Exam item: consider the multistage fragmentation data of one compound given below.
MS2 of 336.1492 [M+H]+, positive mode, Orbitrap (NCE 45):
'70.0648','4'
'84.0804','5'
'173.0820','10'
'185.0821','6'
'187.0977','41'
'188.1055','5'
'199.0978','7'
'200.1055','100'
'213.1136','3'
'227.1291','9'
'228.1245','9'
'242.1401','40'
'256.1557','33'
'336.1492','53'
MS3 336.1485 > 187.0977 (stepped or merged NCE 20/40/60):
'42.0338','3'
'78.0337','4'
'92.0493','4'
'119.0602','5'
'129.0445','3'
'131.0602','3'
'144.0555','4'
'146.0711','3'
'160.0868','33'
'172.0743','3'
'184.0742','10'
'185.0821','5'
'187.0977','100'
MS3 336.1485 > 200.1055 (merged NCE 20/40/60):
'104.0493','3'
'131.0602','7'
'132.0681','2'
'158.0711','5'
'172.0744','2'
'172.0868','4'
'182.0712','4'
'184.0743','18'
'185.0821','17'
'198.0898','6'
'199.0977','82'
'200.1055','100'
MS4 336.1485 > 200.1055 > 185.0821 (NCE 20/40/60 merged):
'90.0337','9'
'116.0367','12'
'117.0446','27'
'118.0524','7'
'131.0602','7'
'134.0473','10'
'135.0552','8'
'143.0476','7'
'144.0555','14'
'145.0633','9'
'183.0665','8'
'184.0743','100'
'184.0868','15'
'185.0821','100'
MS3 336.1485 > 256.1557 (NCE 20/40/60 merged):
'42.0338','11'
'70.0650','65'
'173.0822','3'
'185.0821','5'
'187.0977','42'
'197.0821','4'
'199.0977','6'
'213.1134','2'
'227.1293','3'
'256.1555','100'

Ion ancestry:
C15H22N5O2S+ -(C5H11NO2S)-> C10H11N4+
C15H22N5O2S+ -(C4H10NO2S)-> C11H12N4+ -(CH3)-> C10H9N4+
C15H22N5O2S+ -(CH4O2S)-> C14H18N5+
Write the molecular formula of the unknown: C15H21N5O2S. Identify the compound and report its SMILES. Cc1nc(N2CCC(N(C)S(C)(=O)=O)CC2)c2ccncc2n1. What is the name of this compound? N-methyl-N-(1-{2-methylpyrido[3,4-d]pyrimidin-4-yl}piperidin-4-yl)methanesulfonamide.
